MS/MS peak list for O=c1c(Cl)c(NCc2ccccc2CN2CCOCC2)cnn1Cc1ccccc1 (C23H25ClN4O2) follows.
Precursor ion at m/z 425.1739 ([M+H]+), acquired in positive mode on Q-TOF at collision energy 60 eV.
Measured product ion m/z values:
S (above 30% of base peak): 105.071 [C8H9+]	91.055 [C7H7+] | M (5-30%): 190.123 [C12H16NO+]	79.055 [C6H7+]	77.039 [C6H5+]	103.055 [C8H7+] | W (below 5%): 190.043	156.082 [C11H10N+]
Ion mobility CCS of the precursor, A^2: 194.3
